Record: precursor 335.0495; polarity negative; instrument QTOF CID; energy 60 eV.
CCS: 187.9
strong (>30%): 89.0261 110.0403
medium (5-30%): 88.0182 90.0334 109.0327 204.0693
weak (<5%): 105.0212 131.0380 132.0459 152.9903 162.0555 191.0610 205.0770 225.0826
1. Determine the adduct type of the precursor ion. [M-H]-
2. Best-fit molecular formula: C15H13FN2O4S
3. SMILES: O=C1OCCN1c1ccc(S(=O)(=O)Nc2ccccc2F)cc1
